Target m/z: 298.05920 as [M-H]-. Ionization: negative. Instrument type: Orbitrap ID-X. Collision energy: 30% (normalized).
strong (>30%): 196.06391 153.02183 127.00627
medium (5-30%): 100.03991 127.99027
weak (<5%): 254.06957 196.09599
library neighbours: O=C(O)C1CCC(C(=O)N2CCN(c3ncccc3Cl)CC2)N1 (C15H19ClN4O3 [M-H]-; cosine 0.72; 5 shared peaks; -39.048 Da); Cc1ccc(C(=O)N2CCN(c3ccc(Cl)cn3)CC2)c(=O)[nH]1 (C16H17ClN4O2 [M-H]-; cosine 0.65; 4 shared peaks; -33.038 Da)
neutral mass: 299.0673
formula: C12H14ClN3O4
neutral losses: CO2 (carbon dioxide) to 254.06957
rdbe: 7
smiles: C1CN(c2ncc(C(=O)O)cc2Cl)CCN1C(=O)CO
